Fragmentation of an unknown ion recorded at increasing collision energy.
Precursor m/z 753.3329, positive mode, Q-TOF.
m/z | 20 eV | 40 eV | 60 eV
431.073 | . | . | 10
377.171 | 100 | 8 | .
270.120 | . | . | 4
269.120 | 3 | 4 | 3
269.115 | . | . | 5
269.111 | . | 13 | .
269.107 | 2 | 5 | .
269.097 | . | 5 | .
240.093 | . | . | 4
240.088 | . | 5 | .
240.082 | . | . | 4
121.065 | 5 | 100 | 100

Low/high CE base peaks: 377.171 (C19H25N2O6+) / 121.065 (C8H9O+).
Adduct	[2M+H]+
Fragments	377.171 C19H25N2O6+; 121.065 C8H9O+
Formula	C19H24N2O6
Smiles	C1COC(CC(=O)O)CN1C(=O)C1CC(=O)N(Cc2ccc(OC)cc2)C1
